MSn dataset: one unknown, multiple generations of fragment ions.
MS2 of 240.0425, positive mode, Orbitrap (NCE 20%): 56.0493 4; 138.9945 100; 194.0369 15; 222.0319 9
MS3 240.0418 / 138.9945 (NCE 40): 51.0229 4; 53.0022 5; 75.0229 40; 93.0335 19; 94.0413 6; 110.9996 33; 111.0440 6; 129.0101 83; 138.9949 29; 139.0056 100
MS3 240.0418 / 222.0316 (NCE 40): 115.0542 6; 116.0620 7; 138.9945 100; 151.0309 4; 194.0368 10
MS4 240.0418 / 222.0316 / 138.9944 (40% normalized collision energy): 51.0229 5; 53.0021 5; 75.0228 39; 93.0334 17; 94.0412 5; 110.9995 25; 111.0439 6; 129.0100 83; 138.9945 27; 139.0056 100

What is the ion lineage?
C11H11ClNO3+, minus C4H7NO2 gives C7H4ClO+
C11H11ClNO3+, minus H2O gives C11H9ClNO2+, minus C4H5NO gives C7H4ClO+
1. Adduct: [M+H]+
2. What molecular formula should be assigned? C11H10ClNO3
3. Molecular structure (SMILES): O=C(NC1(C(=O)O)CC1)c1ccccc1Cl
